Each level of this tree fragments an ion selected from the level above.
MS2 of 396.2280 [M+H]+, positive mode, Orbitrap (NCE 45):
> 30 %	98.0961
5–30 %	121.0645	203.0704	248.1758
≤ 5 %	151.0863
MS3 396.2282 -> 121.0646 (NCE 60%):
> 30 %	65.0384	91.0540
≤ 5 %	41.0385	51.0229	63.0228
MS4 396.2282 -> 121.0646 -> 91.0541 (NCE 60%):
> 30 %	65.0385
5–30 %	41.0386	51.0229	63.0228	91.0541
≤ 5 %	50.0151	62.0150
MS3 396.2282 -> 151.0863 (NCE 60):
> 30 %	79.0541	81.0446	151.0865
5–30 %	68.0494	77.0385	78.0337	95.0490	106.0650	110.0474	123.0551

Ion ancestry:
C23H30N3O3+ -(C15H21N3O2)-> C8H9O+ -(CH2O)-> C7H7+
C23H30N3O3+ -(C15H19NO2)-> C8H11N2O+
FORMULA: C23H29N3O3
SMILES: COc1ccccc1CC(=O)N1CCC(Cn2nc3c(cc2=O)CCCC3)CC1
